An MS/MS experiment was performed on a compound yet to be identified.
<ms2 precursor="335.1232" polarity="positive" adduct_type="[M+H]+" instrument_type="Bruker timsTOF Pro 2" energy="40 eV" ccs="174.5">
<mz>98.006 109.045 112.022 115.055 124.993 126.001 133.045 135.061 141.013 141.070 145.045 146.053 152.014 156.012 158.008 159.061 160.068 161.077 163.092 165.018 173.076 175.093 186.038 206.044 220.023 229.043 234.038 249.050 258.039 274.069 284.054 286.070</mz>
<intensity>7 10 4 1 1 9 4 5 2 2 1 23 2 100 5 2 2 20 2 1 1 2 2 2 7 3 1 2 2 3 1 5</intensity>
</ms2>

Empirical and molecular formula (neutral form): C17H19FN2O2S. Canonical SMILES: COCc1nc(C(=O)N2CCCCC2c2ccc(F)cc2)cs1.
